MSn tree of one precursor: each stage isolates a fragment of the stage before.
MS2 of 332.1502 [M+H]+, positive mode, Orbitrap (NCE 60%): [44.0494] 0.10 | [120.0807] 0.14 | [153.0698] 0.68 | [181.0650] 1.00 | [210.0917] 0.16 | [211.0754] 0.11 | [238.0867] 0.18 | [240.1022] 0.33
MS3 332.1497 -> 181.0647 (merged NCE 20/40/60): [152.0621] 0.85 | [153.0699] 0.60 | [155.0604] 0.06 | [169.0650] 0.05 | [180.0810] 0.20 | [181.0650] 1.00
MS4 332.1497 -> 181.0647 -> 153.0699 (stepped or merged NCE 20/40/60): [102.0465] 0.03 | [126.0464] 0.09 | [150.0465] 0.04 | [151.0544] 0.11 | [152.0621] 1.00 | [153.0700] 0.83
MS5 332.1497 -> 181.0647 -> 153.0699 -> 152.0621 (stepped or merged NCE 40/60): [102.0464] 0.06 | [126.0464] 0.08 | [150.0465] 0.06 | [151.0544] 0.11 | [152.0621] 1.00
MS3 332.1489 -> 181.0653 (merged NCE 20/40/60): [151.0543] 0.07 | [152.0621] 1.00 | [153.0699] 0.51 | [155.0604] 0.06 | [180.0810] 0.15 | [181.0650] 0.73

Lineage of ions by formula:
C18H22NO5+ -(C5H13NO4)-> C13H9O+ -(CO)-> C12H9+ -(H)-> C12H8+
Q: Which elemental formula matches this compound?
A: C18H21NO5
Q: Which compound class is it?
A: Tazettine-type amaryllidaceae alkaloids
Q: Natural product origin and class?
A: Alkaloids > Tyrosine alkaloids > Amarylidaceae alkaloids
Q: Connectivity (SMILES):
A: C1OC2(O)CN(C)C3CC(OC)C=CC32c2cc3c(cc21)OCO3
Q: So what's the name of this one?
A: Tazettine
